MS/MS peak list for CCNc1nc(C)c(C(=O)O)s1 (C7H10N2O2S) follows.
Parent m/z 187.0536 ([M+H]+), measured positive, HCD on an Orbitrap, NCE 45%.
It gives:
159.022	100	C5H7N2O2S+
115.032	88	C4H7N2S+
73.011	57
88.021	37
158.014	31	C5H6N2O2S+
187.054	23	C7H11N2O2S+
112.009	19	C4H4N2S+
141.012	14	C5H5N2OS+
44.979	10
114.025	10	C4H6N2S+
130.019	8	C4H6N2OS+
87.014	8
